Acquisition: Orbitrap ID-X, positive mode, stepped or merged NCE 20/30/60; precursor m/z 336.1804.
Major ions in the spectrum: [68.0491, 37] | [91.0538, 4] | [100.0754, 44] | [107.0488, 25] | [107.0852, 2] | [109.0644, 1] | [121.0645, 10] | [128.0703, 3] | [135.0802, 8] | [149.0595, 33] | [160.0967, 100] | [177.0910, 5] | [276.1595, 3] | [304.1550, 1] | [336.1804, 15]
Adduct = [M+H]+
Neutral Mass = 335.1733
Precursor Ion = C18H26NO5+
Fragments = 177.0910 C11H13O2+, 160.0967 C7H14NO3+, 149.0595 C9H9O2+, 135.0802 C9H11O+, 121.0645 C8H9O+, 107.0488 C7H7O+, 100.0754 C5H10NO+, 68.0491 C4H6N+
Diagnostic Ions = 91.0538 = benzyl/tropylium
Formula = C18H25NO5
Rdbe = 7
Groups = ester; amide; methoxy; benzene ring; pyrrolidine
Smiles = CCOc1ccccc1CCC(=O)N1CC(OC)CC1C(=O)OC
